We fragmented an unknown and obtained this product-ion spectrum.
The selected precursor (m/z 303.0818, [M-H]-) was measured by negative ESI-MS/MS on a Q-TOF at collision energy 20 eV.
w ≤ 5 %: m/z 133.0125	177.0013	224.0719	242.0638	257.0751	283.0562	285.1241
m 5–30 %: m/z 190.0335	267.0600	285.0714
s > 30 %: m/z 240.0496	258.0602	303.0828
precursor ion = C15H15N2O3S-
fragments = 285.0714 C15H13N2O2S-; 267.0600 C15H11N2OS-; 258.0602 C14H12NO2S-; 240.0496 C14H10NOS-; 190.0335 C10H8NOS-
neutral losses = H2O (water) to 285.0714, H4O2 (two waters) to 267.0600, CH3NO (formamide (or NH3 + CO)) to 258.0602
formula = C15H16N2O3S
rdbe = 9
groups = amide; alcohol; benzene ring; piperidine; thiophene
smiles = NC(=O)C1(O)CCCN(C(=O)c2cccc3ccsc23)C1
name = 1-(1-benzothiophene-7-carbonyl)-3-hydroxypiperidine-3-carboxamide
